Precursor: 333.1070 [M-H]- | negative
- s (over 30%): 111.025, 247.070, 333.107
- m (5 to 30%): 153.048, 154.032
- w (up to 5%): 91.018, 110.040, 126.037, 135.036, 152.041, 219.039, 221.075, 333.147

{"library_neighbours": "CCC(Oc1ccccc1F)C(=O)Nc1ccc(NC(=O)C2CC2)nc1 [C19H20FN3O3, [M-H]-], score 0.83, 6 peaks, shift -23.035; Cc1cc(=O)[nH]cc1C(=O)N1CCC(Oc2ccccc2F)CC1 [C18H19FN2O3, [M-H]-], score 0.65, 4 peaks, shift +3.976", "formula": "C17H19FN2O2S", "fragments": "247.070 C13H12FN2S-, 221.075 C11H13N2OS-", "smiles": "CCC(Oc1ccc(F)cc1)C(=O)Nc1nc2c(s1)CCCC2", "name": "2-(4-fluorophenoxy)-N-(4,5,6,7-tetrahydro-1,3-benzothiazol-2-yl)butanamide", "instrument": "Orbitrap ID-X", "collision_energy": "stepped or merged NCE 20/30/60"}
